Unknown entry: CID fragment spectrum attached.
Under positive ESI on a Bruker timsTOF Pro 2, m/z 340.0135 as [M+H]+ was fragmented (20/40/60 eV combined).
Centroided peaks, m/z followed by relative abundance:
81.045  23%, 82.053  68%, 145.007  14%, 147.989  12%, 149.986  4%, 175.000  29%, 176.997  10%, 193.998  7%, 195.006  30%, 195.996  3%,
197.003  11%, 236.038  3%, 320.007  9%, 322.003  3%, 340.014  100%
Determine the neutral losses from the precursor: FH (hydrogen fluoride) to 320.007. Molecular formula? C11H9ClF3N3O2S. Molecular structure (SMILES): Cn1cc(S(=O)(=O)Nc2ccc(Cl)cc2C(F)(F)F)cn1. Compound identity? N-[4-chloro-2-(trifluoromethyl)phenyl]-1-methyl-1H-pyrazole-4-sulfonamide.
